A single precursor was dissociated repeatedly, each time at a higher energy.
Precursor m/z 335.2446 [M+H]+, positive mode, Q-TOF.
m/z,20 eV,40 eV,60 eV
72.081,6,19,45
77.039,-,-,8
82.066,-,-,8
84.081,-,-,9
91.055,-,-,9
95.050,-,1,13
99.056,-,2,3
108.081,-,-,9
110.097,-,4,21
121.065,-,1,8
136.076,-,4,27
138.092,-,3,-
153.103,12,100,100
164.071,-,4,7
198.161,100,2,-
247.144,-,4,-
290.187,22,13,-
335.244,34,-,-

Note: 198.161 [C10H20N3O+] is the top peak at low CE, replaced by 153.103 [C8H13N2O+] once the energy is high.
Assign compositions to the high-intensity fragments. 290.187 C16H24N3O2+; 198.161 C10H20N3O+; 153.103 C8H13N2O+; 136.076 C8H10NO+; 110.097 C7H12N+; 95.050 C6H7O+; 72.081 C4H10N+. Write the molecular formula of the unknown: C18H30N4O2. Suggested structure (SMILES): CN(C)CCN1CCC(NC(=O)N2CCCc3occc3C2)CC1.
